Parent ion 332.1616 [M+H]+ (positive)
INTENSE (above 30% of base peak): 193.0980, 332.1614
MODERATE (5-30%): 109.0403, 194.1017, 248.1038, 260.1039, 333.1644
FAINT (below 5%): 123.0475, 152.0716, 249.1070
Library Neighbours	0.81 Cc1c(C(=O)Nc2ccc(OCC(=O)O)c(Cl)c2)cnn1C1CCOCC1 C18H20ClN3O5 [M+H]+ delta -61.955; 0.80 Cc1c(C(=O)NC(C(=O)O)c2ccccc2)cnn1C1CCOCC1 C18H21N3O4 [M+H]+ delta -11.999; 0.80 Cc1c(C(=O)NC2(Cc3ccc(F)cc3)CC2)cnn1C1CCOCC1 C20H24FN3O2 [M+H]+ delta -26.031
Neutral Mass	331.1532
Formula	C17H21N3O4
Groups	amide, phenol, methoxy, benzene ring, pyrazole
Smiles	COc1ccc(O)c(NC(=O)c2cnn(C3CCOCC3)c2C)c1
Name	N-(2-hydroxy-5-methoxyphenyl)-5-methyl-1-(oxan-4-yl)-1H-pyrazole-4-carboxamide
Instrument	Bruker timsTOF Pro 2
Collision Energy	20 eV
Ccs	184.8
